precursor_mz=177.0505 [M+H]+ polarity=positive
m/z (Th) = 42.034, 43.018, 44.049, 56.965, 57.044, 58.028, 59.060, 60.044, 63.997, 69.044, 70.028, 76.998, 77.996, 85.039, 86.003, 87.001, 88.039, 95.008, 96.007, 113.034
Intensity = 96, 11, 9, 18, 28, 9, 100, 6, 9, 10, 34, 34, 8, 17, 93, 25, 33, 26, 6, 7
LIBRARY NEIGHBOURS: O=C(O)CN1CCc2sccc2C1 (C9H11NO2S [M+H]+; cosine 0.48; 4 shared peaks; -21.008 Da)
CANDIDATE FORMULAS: C5H8N2O5 (-0.6 ppm), C11H6F2 (-3.0 ppm), C8H13ClS (+3.3 ppm)
FORMULA: C5H8N2O5
PRECURSOR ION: C5H9N2O5+
FRAGMENTS: 88.039 C3H6NO2+; 85.039 C3H5N2O+; 70.028 C3H4NO+; 69.044 C3H5N2+; 59.060 C2H7N2+; 57.044 C2H5N2+; 43.018 C2H3O+; 42.034 C2H4N+
CLASS: Carboxylic acids and derivatives / Amino acids, peptides, and analogues
NP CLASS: Amino acids and Peptides > Small peptides > Aminoacids
SMILES: NC(CNC(=O)C(=O)O)C(=O)O
NAME: Dencichin
MAIN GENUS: Lathyrus
INSTRUMENT: Orbitrap ID-X
COLLISION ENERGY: NCE 60
